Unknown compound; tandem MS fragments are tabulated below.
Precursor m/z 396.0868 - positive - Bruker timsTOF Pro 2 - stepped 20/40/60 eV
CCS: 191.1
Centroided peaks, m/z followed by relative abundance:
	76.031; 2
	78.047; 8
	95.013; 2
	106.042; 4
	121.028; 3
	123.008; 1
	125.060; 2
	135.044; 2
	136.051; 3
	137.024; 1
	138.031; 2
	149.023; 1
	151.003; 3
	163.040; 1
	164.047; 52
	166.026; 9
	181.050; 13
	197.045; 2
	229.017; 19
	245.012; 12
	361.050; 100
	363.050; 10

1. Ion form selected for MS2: [M+NH4]+
2. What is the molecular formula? C16H14N2O7S
3. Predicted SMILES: COc1cc(S(=O)(=O)Nc2cc(C#N)ccc2O)cc(C(=O)O)c1OC
